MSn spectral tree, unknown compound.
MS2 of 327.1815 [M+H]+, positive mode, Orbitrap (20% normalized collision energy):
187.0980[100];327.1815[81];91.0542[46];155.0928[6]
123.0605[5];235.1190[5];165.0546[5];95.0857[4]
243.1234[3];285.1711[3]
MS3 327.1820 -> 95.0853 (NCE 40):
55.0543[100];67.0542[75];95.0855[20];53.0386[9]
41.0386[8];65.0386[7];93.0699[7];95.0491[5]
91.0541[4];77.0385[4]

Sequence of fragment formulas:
C18H23N4O2+ -(C11H12N4O2)-> C7H11+
1. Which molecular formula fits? C18H22N4O2
2. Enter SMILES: CCn1c(NC(=O)CCC2CCOCC2)nc2cc(C#N)ccc21
